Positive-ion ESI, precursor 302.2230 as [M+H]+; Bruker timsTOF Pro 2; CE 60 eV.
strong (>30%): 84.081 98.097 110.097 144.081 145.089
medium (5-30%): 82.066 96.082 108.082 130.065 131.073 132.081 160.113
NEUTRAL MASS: 301.2154
PRECURSOR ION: C18H28N3O+
FRAGMENTS: 145.089 C10H11N+, 144.081 C10H10N+, 110.097 C7H12N+, 98.097 C6H12N+, 84.081 C5H10N+
DIAGNOSTIC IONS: 84.081 = tetrahydropyridinium (piperidine type)
FORMULA: C18H27N3O
RDBE: 7
GROUPS: amide; tertiary amine; aniline nitrogen; benzene ring; piperidine
SMILES: C=CCNC(=O)C(C)N1CCC(Nc2ccc(C)cc2)CC1
